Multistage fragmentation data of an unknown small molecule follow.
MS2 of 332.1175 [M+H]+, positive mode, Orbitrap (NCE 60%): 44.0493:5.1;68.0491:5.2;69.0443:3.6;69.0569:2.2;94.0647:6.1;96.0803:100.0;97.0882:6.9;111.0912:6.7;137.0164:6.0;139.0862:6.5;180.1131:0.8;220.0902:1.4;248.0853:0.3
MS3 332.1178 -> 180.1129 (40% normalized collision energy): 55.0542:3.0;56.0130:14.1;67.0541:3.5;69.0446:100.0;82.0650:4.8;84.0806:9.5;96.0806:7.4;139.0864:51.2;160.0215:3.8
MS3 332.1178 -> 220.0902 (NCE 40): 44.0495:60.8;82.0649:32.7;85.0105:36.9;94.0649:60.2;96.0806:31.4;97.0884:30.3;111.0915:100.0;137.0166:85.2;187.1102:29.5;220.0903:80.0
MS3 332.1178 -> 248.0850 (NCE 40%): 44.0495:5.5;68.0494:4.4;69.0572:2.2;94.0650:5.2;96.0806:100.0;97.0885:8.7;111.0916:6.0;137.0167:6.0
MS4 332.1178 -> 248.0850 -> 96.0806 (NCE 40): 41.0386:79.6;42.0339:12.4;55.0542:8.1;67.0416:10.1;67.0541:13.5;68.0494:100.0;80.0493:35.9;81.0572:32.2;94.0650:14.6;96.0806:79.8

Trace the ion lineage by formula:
C15H18N5O2S+ -(C6H4N2OS)-> C9H14N3O+
C15H18N5O2S+ -(C4H4N2O2)-> C11H14N3S+
C15H18N5O2S+ -(C3H4N2O)-> C12H14N3OS+ -(C6H4N2OS)-> C6H10N+
{"formula": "C15H17N5O2S", "smiles": "Cc1noc(C2CCCCN2Cc2nc(-c3cccs3)no2)n1", "name": "2-(3-METHYL-1,2,4-OXADIAZOL-5-YL)-1-{[3-(THIOPHEN-2-YL)-1,2,4-OXADIAZOL-5-YL]METHYL}PIPERIDINE"}
